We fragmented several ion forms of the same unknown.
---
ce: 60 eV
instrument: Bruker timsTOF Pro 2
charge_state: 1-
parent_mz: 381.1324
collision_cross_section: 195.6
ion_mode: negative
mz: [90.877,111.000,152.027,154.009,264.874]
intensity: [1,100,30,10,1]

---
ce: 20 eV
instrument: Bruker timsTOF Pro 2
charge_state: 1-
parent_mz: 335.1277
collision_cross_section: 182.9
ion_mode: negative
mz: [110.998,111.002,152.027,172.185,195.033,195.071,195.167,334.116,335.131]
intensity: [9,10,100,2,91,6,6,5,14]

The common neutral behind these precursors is 336.1342 from 381.1324 as [M+HCOO]-, 336.1350 from 335.1277 as [M-H]-.
- Deduce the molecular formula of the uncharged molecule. C16H21ClN4O2
- What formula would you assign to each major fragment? from the [M-H]- precursor, 195.071 C10H12ClN2-, 152.027 C8H7ClN-, 111.002 C6H4Cl-
- Candidate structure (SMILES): COCC(NC(=O)NCCc1ccnn1C)c1ccc(Cl)cc1
